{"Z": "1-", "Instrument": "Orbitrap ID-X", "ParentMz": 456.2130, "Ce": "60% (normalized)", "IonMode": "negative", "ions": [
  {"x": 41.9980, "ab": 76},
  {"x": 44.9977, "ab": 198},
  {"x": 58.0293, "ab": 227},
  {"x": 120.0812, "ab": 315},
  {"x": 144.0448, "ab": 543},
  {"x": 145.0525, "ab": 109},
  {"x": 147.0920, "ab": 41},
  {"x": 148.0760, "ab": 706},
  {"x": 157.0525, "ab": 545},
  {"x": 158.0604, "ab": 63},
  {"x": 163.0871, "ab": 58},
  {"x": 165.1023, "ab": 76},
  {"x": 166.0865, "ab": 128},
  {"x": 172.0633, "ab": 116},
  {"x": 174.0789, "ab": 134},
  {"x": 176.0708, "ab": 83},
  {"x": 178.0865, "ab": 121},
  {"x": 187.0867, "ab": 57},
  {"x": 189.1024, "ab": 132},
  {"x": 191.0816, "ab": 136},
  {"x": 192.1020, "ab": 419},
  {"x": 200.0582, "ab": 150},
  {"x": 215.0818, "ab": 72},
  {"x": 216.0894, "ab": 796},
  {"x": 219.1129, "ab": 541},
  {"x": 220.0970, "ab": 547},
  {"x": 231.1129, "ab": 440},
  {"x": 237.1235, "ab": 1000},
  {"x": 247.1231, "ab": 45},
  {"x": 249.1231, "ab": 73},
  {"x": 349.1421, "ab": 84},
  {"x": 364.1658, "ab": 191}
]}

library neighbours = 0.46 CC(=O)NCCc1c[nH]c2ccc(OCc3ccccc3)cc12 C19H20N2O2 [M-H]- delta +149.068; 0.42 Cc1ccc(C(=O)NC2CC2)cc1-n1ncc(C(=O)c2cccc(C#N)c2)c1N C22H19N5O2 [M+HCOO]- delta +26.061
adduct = [M+HCOO]-
candidate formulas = C19H33F3NO3P (-0.5 ppm), C15H30F5N3O4 (-2.1 ppm), C23H29N3O4 (-2.5 ppm), C16H29N9O2S (-4.1 ppm); 40 CHNOPSFCl formulas within 5 ppm
formula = C23H29N3O4
fragments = 237.1235 C12H17N2O3-, 231.1129 C13H15N2O2-, 220.0970 C12H14NO3-, 219.1129 C12H15N2O2-, 192.1020 C11H14NO2-, 157.0525 C10H7NO-, 148.0760 C9H10NO-, 144.0448 C9H6NO-
class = Organoheterocyclic compounds / Indoles and derivatives
name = ETHYL 5-(2-{[2-(5-METHOXY-1H-INDOL-3-YL)ETHYL]CARBAMOYL}ETHYL)-2,4-DIMETHYL-1H-PYRROLE-3-CARBOXYLATE
smiles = CCOC(=O)c1c(C)[nH]c(CCC(=O)NCCc2c[nH]c3ccc(OC)cc23)c1C
